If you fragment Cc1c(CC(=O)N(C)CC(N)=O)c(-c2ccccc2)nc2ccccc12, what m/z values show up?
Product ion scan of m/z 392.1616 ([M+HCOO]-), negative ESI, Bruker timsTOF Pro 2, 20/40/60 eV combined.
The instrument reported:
mz_values <- c(113.0370, 230.0969, 232.1133, 258.0933)
intensity_values <- c(3, 30, 100, 14)
ann <- c("C4H5N2O2-", "C17H12N-", "C17H14N-", "C18H12NO-")
